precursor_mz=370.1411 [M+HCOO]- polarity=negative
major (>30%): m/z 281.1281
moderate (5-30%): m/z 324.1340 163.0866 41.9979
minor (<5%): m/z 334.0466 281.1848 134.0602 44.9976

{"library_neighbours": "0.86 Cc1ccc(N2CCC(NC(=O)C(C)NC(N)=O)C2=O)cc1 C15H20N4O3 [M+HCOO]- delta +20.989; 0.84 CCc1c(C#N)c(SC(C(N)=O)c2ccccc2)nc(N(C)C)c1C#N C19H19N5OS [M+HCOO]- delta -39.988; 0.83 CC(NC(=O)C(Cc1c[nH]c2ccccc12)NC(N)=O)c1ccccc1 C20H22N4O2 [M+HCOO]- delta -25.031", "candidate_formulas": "C18H19N3O3 (+0.8 ppm), C12H25Cl2N5O (-2.2 ppm), C15H23ClF3NO (+2.7 ppm), C13H20ClN7O (+3.4 ppm), C13H19F4N3O2 (+4.8 ppm); 20 CHNOPSFCl formulas within 5 ppm", "formula": "C18H19N3O3", "diagnostic_ions": "41.9979 = cyanate", "smiles": "CN(C)C(=O)c1cccc(NC(=O)NC2COc3ccccc32)c1", "instrument": "Orbitrap ID-X", "collision_energy": "NCE 20"}
